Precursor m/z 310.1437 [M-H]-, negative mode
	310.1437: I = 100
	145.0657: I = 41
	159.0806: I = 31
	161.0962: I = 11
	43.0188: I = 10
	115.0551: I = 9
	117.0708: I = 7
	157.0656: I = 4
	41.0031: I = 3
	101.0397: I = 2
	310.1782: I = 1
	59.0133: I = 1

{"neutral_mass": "311.1521", "formula": "C19H21NO3", "fragments": "161.0962 C11H13O-; 159.0806 C11H11O-; 157.0656 C11H9O-; 145.0657 C10H9O-; 117.0708 C9H9-; 115.0551 C9H7-; 43.0188 C2H3O-; 41.0031 C2HO-", "smiles": "COc1cccc(NC(=O)C2(c3ccccc3)CCOCC2)c1", "instrument": "Orbitrap ID-X, MSn scans merged into one pseudo-MS2", "collision_energy": "NCE 20/30/40/60 merged"}
